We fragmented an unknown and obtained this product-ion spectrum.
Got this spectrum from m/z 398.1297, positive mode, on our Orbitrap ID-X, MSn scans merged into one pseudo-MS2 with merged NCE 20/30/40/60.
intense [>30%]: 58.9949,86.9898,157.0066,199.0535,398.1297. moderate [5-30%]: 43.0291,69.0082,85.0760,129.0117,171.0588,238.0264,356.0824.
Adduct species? [M+H]+. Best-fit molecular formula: C18H24ClN3O3S. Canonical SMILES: c1(OC)ccc(Cl)cc1NC(=O)CC1SC(=NC(C)C)N(C(C)C)C1=O.
